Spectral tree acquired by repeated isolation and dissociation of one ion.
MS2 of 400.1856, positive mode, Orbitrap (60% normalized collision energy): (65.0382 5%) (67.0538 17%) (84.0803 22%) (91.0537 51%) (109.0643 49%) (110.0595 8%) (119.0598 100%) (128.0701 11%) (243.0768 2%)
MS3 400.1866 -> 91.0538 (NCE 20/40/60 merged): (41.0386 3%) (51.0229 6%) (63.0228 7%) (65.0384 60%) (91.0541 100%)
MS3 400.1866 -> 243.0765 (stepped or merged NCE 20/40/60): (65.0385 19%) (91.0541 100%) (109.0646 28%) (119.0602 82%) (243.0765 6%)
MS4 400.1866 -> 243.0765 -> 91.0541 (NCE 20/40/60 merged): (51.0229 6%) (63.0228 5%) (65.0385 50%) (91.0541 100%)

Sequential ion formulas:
C21H26N3O5+ -(C14H19N3O5)-> C7H7+
C21H26N3O5+ -(C8H15NO2)-> C13H11N2O3+ -(C6H4N2O3)-> C7H7+
Adduct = [M+H]+
Formula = C21H25N3O5
Smiles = CCOC(=O)C1CCN(C(=O)c2nn(-c3ccc(C)cc3)c(=O)cc2OC)CC1
